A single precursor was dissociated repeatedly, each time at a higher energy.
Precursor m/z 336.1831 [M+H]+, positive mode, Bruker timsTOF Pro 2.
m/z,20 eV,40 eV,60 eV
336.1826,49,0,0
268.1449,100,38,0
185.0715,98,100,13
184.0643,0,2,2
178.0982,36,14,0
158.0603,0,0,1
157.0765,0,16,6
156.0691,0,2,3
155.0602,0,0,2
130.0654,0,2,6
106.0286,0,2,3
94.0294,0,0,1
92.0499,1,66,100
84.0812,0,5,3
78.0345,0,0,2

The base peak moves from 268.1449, C16H18N3O+, at the lowest energy to 92.0499, C6H6N+, at the highest.
1. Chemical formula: C19H21N5O
2. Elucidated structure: O=C(c1cccn1Cc1cccnc1)N1CCCC1Cn1cccn1
